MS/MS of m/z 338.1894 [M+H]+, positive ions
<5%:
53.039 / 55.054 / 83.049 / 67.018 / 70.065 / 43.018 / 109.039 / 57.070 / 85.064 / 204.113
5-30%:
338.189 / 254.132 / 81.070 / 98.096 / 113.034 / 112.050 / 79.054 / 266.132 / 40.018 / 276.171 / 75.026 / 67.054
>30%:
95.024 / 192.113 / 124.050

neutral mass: 337.1824
candidate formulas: C17H27N3O2S (-0.8 ppm), C25H23N (-2.7 ppm), C19H28ClNO2 (+3.8 ppm), C12H22F3N7O (-5.0 ppm); 14 CHNOPSFCl formulas within 5 ppm
formula: C17H27N3O2S
smiles: CCSC1CCCCN(C(=O)c2ccn(C3CCOCC3)n2)C1
instrument: Orbitrap ID-X, MSn scans merged into one pseudo-MS2
collision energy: NCE 20/30/40/60 merged
